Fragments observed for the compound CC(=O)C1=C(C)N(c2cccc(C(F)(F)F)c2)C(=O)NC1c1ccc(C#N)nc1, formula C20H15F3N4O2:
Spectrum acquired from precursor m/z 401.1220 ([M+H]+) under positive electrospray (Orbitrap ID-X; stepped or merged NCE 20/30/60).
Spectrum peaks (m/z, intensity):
105.044	100
297.085	73
401.124	30
186.053	30
212.069	25
96.044	19
43.018	17
68.049	16
110.060	8
254.080	7
83.049	6
338.110	5
155.060	5
142.047	4
381.117	4
